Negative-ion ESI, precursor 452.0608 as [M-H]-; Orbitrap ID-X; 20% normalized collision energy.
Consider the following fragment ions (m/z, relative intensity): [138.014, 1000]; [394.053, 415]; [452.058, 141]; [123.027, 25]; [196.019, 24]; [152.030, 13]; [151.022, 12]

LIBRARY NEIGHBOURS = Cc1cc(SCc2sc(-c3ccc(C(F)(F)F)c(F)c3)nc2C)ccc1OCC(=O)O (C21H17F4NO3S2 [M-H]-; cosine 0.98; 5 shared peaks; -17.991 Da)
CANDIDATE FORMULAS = C21H18F3NO3S2 (+0.1 ppm), C21H10F3N5O4 (-0.9 ppm), C16H25Cl2F3NO2PS (+1.8 ppm), C15H14F2N9O2PS (-3.5 ppm), C15H23ClF3NO5S2 (+5.0 ppm); 171 CHNOPSFCl formulas within 5 ppm
FORMULA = C21H18F3NO3S2
FRAGMENTS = 138.014 C7H6OS-
CLASS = Benzenoids > Benzene and substituted derivatives > Phenoxyacetic acid derivatives
SMILES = Cc1cc(SCc2sc(-c3ccc(C(F)(F)F)cc3)nc2C)ccc1OCC(=O)O
